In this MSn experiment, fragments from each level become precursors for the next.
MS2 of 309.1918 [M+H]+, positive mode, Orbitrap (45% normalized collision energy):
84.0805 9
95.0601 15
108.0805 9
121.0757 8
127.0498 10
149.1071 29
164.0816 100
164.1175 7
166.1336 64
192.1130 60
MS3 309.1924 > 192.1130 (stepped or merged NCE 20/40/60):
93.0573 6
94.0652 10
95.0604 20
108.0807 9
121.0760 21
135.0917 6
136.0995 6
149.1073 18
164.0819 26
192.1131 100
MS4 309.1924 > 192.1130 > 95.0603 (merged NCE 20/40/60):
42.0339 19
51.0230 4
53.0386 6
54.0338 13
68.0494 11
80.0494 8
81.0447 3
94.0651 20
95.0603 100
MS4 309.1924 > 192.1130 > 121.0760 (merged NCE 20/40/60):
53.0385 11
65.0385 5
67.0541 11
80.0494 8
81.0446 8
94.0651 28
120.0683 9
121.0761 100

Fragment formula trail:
C15H25N4O3+ -(C5H11NO2)-> C10H14N3O+ -(C5H7NO)-> C5H7N2+
C15H25N4O3+ -(C5H11NO2)-> C10H14N3O+ -(C3H5NO)-> C7H9N2+
What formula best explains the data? C15H24N4O3
Top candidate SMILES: Cn1cncc1C1CCN(C(=O)NCC2COCCO2)CC1
